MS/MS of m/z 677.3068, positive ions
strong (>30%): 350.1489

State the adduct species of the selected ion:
[2M+Na]+
State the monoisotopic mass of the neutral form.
327.1583
Formula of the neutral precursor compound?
C18H21N3O3
Instrument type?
Bruker timsTOF Pro 2
Which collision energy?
40 eV
Collision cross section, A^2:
267.3
